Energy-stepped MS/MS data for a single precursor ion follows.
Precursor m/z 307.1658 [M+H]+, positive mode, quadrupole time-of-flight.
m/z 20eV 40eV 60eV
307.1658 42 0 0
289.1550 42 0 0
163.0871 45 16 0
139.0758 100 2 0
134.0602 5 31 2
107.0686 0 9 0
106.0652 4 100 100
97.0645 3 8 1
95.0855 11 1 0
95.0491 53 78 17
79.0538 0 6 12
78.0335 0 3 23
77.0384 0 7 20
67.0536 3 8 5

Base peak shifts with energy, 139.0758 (C8H11O2+) first, then 106.0652 (C7H8N+) at the top of the ramp.
Q: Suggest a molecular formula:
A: C16H22N2O4
Q: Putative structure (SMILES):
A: CCc1cccnc1C(=O)NCC(C(=O)O)C1CCOCC1
